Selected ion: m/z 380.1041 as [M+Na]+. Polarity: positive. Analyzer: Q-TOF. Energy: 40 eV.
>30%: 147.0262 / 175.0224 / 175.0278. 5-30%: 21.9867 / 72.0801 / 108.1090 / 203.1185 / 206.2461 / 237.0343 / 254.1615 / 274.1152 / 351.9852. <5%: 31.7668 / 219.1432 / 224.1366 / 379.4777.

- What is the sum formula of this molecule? C18H19N3O3S
- Translate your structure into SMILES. COC1CC(c2nnc(C)o2)N(C(=O)c2sc3ccccc3c2C)C1
